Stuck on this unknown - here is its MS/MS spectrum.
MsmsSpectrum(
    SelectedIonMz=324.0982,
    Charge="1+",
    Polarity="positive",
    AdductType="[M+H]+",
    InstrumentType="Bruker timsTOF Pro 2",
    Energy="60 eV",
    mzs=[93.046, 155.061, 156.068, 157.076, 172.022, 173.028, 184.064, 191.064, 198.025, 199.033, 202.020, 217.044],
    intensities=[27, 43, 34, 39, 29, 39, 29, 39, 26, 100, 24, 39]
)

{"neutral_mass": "323.0904", "precursor_ion": "C15H16F2N3OS+", "fragments": "217.044 C11H9N2OS+, 173.028 C10H7NS+, 172.022 C10H6NS+", "formula": "C15H15F2N3OS", "rdbe": "9", "groups": "urea, pyridine, thiophene", "smiles": "Cc1cc(-c2ncccc2NC(=O)NC2CC(F)(F)C2)cs1"}
